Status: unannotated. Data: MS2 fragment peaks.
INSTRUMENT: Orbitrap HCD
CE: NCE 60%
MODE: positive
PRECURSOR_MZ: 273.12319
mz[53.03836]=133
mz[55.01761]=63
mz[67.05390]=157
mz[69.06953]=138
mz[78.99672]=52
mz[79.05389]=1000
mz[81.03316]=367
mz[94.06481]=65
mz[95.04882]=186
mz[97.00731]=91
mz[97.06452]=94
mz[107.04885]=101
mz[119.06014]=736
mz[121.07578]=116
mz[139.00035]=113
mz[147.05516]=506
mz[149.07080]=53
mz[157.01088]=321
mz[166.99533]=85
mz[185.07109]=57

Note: [M+H]+ assumed; M = 273.12319 - 1.0073 = 272.1159 Da.
Q: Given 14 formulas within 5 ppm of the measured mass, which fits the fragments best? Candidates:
C15H16N2O3 -0.7 ppm, 87%
C9H17N6O2P +3.1 ppm, 85%
C8H16N8OS -3.2 ppm, 84%
Coverage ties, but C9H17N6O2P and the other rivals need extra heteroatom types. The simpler C15H16N2O3 is right (-0.7 ppm; RDBE 9).
Explaining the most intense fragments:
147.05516 C8H7N2O+, loss of C7H10O2
119.06014 C7H7N2+, loss of C8H10O3
95.04882 C6H7O+, loss of C9H10N2O2
81.03316 C5H5O+, loss of C10H12N2O2
79.05389 C6H7+, loss of C9H10N2O3
Annotation: O=C1CN(C(=O)C2CC3CCC2O3)c2ccccc2N1, C15H16N2O3
